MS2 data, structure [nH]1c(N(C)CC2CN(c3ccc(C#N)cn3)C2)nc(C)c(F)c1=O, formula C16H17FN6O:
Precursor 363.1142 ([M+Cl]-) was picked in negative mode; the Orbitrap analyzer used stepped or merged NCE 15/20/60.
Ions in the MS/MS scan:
dominant [30-100%]: 196.089 [C9H11FN3O-]	327.137 [C16H16FN6O-]. intermediate [5-30%]: 118.041 [C6H4N3-]	156.058 [C6H7FN3O-]	363.113. minor [0-5%]: 127.031 [C5H4FN2O-]	166.042 [C7H5FN3O-].
